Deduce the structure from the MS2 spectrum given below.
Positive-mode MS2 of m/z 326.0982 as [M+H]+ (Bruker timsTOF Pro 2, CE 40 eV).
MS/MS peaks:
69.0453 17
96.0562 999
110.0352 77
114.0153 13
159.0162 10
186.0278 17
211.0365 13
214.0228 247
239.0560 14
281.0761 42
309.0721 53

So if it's [M+H]+, the molecule itself is 326.0982 - 1.0073 = 325.0909 Da.
Entry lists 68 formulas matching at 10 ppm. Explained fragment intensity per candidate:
C19H13F2NO2 -1.6 ppm, 98%
C10H15F3N5O2P -1.9 ppm, 100%
C14H19N3O2S2 -2.9 ppm, 100%
C12H10F3N7O +3.2 ppm, 100%
C14H11N7O3 -4.3 ppm, 100%
Tie-break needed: C12H10F3N7O = C14H11N7O3 on fragment coverage. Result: C12H10F3N7O (+3.2 ppm, RDBE 10).
Taking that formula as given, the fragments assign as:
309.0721 C12H8F3N6O+, loss of ammonia (H3N)
214.0228 C8H3F3N3O+, loss of C4H8N4
110.0352 C4H4N3O+, loss of C8H7F3N4
Substructure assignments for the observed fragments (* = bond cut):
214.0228 *C(=O)c1cc2nccc(C(F)(F)F)n2n1
Conclusion: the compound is n1(C)ncc(CNC(=O)c2cc3nccc(C(F)(F)F)n3n2)n1, formula C12H10F3N7O.
